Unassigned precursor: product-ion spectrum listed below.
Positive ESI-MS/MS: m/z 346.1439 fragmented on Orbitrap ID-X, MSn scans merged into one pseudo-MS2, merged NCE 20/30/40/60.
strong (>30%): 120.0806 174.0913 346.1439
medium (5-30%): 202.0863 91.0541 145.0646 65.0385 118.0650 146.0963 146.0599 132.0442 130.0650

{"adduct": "[M+H]+", "formula": "C22H19NO3", "smiles": "C(=O)(Oc1cccc2ccccc12)C1CC(=O)N(c2ccc(C)cc2)C1", "name": "naphthalen-1-yl 1-(4-methylphenyl)-5-oxopyrrolidine-3-carboxylate"}
